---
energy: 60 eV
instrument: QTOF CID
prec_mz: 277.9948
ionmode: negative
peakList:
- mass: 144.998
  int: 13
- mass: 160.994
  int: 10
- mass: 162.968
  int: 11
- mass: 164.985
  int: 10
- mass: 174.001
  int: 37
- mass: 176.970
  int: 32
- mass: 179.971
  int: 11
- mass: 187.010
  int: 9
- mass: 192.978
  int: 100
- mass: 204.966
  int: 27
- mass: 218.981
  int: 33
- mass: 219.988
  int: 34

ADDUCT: [M-H]-
FRAGMENTS: 219.988 C10H6NOS2-; 218.981 C10H5NOS2-; 204.966 C9H3NOS2-
FORMULA: C12H9NO3S2
GROUPS: carboxylic acid; benzene ring; thiophene; thiazole
SMILES: Cc1nc2c(cc(OCC(=O)O)c3ccsc32)s1
